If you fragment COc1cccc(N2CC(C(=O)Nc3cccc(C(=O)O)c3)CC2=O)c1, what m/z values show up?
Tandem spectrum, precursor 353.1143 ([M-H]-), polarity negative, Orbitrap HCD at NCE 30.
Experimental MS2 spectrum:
strong (>30%): 174.0551 [C10H8NO2-] 218.0448 [C11H8NO4-]
medium (5-30%): 146.0603 [C9H8NO-] 353.1131 [C19H17N2O5-]
weak (<5%): 204.0654 [C11H10NO3-]
